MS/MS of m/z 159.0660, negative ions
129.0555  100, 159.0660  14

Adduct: [M-H]-
Neutral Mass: 160.0736
Formula: C7H12O4
Rdbe: 2
Smiles: O=C(O)C1(CO)CCOCC1
Instrument: Orbitrap ID-X
Collision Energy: NCE 30
